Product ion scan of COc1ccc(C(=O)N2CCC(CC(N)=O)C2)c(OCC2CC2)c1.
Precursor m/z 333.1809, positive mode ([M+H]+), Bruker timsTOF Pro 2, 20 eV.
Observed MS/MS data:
strong (>30%): 129.103 151.040 205.086 279.134 333.181
medium (5-30%): 155.082 163.039 177.091 291.135
Collision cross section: 181.9
